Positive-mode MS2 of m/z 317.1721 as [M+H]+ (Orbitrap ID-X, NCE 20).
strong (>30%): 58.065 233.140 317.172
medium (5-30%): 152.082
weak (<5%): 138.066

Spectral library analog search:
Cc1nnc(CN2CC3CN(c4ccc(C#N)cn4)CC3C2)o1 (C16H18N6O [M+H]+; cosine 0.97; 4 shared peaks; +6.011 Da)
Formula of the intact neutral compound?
C15H20N6O2
Identify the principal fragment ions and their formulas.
233.140 C12H17N4O+, 152.082 C7H10N3O+, 58.065 C3H8N+
What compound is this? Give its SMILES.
COc1ccnc(N2CC3CN(Cc4nc(C)no4)CC3C2)n1
